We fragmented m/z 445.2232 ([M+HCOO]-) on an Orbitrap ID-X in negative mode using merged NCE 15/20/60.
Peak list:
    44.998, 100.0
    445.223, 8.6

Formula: C24H32O5
Smiles: c1cc(OCC2C(C)(O)CCC3C(C)(C)C(O)CCC23C)cc2oc(=O)ccc12
Name: 7-[(2,6-dihydroxy-2,5,5,8a-tetramethyl-3,4,4a,6,7,8-hexahydro-1H-naphthalen-1-yl)methoxy]chromen-2-one
Main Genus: Ferula
